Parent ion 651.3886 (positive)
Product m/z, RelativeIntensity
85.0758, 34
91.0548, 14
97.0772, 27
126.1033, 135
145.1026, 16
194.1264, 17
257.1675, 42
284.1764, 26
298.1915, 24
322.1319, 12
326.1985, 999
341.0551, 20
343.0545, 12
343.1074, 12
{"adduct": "[2M+H]+", "formula": "C18H23N5O", "groups": "amide; primary amine; benzene ring; pyrrolidine", "smiles": "NC1CN(C(=O)CC2CC(c3ccccc3)C2)CC1n1ccnn1", "instrument": "Bruker timsTOF Pro 2", "collision_energy": "stepped 20/40/60 eV", "ccs": "246.0"}
